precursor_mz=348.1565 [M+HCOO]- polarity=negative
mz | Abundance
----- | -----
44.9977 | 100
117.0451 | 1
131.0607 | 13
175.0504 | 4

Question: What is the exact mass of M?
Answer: 303.1583
Question: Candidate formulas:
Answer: C16H21N3O3 (0.0 ppm), C8H23ClFN7O2 (-0.9 ppm), C13H25ClF3NO (+2.0 ppm), C11H22ClN7O (+2.8 ppm); 11 CHNOPSFCl formulas within 5 ppm
Question: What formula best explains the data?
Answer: C16H21N3O3
Question: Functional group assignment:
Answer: amide; alcohol; benzene ring; morpholine; imidazole
Question: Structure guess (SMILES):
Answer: CCC(O)c1nc2ccccc2n1CC(=O)N1CCOCC1
Question: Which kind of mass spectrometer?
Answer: Orbitrap ID-X
Question: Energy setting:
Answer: NCE 60
